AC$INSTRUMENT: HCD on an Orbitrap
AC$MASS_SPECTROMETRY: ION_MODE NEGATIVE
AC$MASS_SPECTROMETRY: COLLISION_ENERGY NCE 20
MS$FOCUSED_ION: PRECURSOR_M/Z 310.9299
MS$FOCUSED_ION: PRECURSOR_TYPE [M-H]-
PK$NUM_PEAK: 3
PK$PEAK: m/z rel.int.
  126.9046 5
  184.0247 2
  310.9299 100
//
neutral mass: 311.9371
diagnostic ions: 126.9046 = iodide
formula: C8H4F3IN2
smiles: FC(F)(F)c1ccc2c(I)[nH]nc2c1
